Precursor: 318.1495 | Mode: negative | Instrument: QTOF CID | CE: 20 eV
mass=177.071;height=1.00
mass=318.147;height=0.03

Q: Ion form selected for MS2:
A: [M-H]-
Q: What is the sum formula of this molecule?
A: C13H25N3O4S
Q: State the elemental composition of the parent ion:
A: C13H24N3O4S-
Q: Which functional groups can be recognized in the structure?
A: sulfonamide, urea
Q: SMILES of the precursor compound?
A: N1(C(=O)NC2CCOC2(C)C)CCCN(S(C)(=O)=O)CC1
